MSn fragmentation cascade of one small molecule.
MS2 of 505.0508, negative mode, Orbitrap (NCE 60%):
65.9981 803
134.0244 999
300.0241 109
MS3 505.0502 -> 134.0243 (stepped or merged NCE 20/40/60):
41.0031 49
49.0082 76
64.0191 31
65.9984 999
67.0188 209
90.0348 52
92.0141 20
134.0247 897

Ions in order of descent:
C20H12ClF6N4O3- -(C13H8ClF6N3O)-> C7H4NO2-
Adduct: [M+Cl]-
Formula: C20H12F6N4O3
Smiles: O=C(Nc1cnn(Cc2ccc(C(F)(F)F)cc2C(F)(F)F)c1)c1cc(-c2ccco2)on1
Name: Ceapin-A7
